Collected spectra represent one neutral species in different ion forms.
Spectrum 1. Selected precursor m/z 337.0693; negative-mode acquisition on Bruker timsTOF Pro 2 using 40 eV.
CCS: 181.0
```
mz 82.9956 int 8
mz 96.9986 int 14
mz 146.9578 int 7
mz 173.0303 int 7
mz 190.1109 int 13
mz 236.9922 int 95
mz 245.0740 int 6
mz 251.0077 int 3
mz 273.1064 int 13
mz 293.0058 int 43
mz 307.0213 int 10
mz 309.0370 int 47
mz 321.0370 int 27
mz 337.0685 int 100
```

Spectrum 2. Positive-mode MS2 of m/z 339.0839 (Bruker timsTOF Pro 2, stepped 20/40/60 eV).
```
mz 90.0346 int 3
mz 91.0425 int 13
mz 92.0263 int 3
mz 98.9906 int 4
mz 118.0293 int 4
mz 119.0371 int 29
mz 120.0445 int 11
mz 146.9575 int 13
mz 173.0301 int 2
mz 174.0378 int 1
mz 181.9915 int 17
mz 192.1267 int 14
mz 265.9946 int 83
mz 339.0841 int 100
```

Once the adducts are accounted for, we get 338.0766 from 337.0693 as [M-H]-, 338.0766 from 339.0839 as [M+H]+.
{"formula": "C15H18N2O3S2", "fragments": "from the [M+H]+ precursor, 265.9946 C11H8NO3S2+; 192.1267 C11H16N2O+; 181.9915 C7H4NO3S+; 119.0371 C7H5NO+; 91.0425 C6H5N+", "smiles": "CCN(CC)C(=O)c1ccc(NS(=O)(=O)c2cccs2)cc1"}
